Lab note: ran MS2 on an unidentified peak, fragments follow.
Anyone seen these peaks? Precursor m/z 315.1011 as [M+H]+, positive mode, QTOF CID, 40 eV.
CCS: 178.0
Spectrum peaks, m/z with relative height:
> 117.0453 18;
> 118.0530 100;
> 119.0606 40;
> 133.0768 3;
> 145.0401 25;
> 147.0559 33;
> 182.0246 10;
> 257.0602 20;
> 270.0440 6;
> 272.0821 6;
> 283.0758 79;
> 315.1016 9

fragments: 283.0758 C15H12ClN4+; 147.0559 C8H7N2O+; 145.0401 C8H5N2O+; 119.0606 C7H7N2+; 118.0530 C7H6N2+
formula: C16H15ClN4O
name: N-[5-chloro-2-(dimethylamino)phenyl]imidazo[1,2-a]pyridine-6-carboxamide
smiles: CN(C)c1ccc(Cl)cc1NC(=O)c1ccc2nccn2c1
